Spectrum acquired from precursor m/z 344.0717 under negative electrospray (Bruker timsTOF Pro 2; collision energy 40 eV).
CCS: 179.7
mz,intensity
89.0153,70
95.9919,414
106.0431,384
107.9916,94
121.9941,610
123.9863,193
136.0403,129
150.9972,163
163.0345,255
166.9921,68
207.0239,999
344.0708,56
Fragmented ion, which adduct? [M-H]-. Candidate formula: C16H15N3O4S. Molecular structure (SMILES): Cc1ccc([N+](=O)[O-])c(C(=O)Nc2sccc2C(=O)NC2CC2)c1.
